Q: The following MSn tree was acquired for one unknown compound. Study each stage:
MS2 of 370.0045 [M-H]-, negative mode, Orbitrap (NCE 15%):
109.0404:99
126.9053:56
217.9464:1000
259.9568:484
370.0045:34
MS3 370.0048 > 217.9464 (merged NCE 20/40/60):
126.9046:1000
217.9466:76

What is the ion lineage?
C13H13IN3O2- -(C7H8N2O2)-> C6H5IN-
formula	C13H14IN3O2
smiles	CC1=NNC(=O)C(CC(=O)Nc2ccc(I)cc2)C1
